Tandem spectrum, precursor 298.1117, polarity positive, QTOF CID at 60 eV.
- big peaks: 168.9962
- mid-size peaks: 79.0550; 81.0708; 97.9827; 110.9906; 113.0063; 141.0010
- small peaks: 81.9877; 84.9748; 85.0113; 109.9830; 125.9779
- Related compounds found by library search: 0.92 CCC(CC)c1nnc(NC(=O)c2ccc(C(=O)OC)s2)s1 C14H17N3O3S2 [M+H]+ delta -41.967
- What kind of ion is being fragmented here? [M+H]+
- Which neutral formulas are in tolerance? C14H19NO4S (+3.2 ppm), C11H18ClF2N3O2 (-3.8 ppm), C7H14ClF2N9 (+5.2 ppm), C11H15N5O5 (-9.7 ppm); 30 CHNOPSFCl formulas within 10 ppm
- Determine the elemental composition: C14H19NO4S
- Annotated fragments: 168.9962 C7H5O3S+, 141.0010 C6H5O2S+, 113.0063 C5H5OS+, 110.9906 C5H3OS+, 97.9827 C4H2OS+, 85.0113 C4H5S+, 81.0708 C6H9+, 79.0550 C6H7+
- Putative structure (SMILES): c1(C(=O)NC2CCCCC2OC)ccc(C(=O)OC)s1
